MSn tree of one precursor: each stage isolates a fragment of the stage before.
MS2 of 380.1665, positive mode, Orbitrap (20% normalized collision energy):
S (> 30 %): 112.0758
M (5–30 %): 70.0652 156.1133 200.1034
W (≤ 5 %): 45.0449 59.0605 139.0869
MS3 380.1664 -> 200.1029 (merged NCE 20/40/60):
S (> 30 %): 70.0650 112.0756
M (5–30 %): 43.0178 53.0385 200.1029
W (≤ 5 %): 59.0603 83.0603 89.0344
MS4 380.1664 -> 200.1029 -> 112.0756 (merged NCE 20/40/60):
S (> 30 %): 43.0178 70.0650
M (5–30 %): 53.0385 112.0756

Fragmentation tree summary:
C14H26N3O9+ -(C6H12O6)-> C8H14N3O3+ -(C2H4N2O2)-> C6H10NO+
- What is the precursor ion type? [M+H]+
- what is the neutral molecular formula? C14H25N3O9
- Structure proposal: CC1OC(OC2C(O)C(O)C(O)C(O)C2O)C(N)CC1N=C(N)C(=O)O
- Best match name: Kasuminl
- Family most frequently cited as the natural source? Streptomycetaceae
